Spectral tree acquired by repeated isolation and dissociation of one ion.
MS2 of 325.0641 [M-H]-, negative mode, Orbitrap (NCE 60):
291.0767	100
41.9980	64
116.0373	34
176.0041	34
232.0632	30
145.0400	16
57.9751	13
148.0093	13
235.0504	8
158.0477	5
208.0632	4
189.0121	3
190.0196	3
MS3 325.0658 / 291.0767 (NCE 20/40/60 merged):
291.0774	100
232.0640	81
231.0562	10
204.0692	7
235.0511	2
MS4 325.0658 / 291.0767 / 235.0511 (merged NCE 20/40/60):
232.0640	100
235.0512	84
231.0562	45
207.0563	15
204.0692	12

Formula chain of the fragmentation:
C17H13N2O3S-, minus H2S gives C17H11N2O3-, minus C3H4O gives C14H7N2O2-
formula	C17H14N2O3S
smiles	COC(=O)c1ccc(CSc2nc(=O)c3ccccc3[nH]2)cc1
